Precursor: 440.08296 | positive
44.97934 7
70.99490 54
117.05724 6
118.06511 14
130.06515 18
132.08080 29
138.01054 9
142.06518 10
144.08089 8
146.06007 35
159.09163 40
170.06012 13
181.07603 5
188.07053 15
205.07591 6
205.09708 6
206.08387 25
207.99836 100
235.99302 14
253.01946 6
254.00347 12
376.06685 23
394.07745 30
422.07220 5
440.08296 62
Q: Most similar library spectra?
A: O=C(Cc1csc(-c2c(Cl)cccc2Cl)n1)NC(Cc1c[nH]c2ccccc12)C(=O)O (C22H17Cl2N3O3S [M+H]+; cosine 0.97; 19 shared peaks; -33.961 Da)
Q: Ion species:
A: [M+H]+
Q: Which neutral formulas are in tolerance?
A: C22H18ClN3O3S (-0.1 ppm), C21H10FN9S (-1.6 ppm), C12H27ClN3O6PS2 (-2.4 ppm), C13H17ClF2N7O4P (+4.7 ppm), C20H9N9O4 (-4.7 ppm); 150 CHNOPSFCl formulas within 5 ppm
Q: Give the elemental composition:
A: C22H18ClN3O3S
Q: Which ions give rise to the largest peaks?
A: 394.07745 C21H17ClN3OS+; 376.06685 C21H15ClN3S+; 235.99302 C11H7ClNOS+; 207.99836 C10H7ClNS+; 188.07053 C11H10NO2+; 159.09163 C10H11N2+; 132.08080 C9H10N+; 130.06515 C9H8N+
Q: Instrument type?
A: Orbitrap ID-X, MSn scans merged into one pseudo-MS2
Q: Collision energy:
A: NCE 15/20/30/40/60 merged
